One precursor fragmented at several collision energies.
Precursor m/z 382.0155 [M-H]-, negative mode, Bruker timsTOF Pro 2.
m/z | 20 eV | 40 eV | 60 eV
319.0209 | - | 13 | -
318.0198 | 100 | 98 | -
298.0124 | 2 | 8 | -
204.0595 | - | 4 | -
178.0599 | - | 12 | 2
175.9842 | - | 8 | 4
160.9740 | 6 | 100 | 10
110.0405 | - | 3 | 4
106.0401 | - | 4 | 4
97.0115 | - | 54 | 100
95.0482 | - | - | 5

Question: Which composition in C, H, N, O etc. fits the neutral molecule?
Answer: C12H12F3N3O4S2
Question: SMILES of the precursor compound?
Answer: Cc1cc(S(=O)(=O)Nc2cc(C)n(CC(F)(F)F)n2)sc1C(=O)O
